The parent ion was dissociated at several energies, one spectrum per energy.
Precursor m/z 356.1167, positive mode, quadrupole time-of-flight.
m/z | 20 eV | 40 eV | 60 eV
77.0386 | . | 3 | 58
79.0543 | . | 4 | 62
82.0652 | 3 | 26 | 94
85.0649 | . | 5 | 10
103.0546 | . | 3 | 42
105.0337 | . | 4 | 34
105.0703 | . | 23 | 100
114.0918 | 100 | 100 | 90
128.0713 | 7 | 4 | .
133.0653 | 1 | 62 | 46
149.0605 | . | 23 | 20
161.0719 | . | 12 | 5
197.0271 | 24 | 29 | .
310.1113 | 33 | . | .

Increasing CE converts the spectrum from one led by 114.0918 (C6H12NO+) to one led by 105.0703 (C8H9+).
Precursor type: [M+H]+
Determine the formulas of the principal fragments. 310.1113 C15H20NO4S+; 197.0271 C9H9O3S+; 133.0653 C9H9O+; 114.0918 C6H12NO+; 105.0703 C8H9+; 105.0337 C7H5O+; 103.0546 C8H7+; 85.0649 C5H9O+
What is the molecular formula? C16H21NO6S
Annotation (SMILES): COCC1(C(=O)O)CCCN1S(=O)(=O)c1ccc2c(c1)CCCO2
